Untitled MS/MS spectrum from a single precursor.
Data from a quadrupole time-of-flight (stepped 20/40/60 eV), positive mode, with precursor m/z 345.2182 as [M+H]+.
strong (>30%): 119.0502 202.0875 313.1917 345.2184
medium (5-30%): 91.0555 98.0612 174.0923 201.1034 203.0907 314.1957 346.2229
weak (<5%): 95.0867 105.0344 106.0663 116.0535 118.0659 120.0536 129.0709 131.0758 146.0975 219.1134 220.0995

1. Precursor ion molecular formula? C20H29N2O3+
2. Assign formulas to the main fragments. 313.1917 C19H25N2O2+, 202.0875 C12H12NO2+, 119.0502 C8H7O+
3. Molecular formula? C20H28N2O3
4. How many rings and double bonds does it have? 8
5. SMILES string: COCCC1(CNC(=O)c2cccc(CN3CCCC3=O)c2)CCC1
